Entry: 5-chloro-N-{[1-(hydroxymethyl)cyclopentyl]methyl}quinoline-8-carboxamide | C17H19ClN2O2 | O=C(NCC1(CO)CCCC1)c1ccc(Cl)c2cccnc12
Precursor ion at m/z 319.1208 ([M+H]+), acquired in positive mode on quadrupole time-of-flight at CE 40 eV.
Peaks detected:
95.0862 / 23 [C7H11+] | 162.0115 / 115 [C9H5ClN+] |
189.0225 / 80 [C10H6ClN2+] | 190.0063 / 999 [C10H5ClNO+]
Collision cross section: 174.3
